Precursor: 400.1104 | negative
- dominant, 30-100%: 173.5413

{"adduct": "[M+Cl]-", "formula": "C17H23N3O4S", "instrument": "Orbitrap ID-X", "collision_energy": "merged NCE 15/20/60"}
